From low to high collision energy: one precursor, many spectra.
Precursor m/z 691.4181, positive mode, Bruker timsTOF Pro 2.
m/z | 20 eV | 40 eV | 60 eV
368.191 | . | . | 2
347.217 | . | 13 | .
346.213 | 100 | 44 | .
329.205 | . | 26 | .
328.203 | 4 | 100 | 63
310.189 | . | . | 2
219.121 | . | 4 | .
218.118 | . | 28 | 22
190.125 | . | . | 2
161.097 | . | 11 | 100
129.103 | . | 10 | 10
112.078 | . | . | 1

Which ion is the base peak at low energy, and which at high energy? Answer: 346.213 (C19H28N3O3+) and 161.097 (C11H13O+), respectively.
{"adduct": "[2M+H]+", "fragments": "346.213 C19H28N3O3+; 328.203 C19H26N3O2+; 218.118 C13H16NO2+; 161.097 C11H13O+; 129.103 C6H13N2O+", "formula": "C19H27N3O3", "smiles": "CC(C)(C)c1ccc(C(=O)NCC(=O)NC2CCNC(=O)CC2)cc1"}
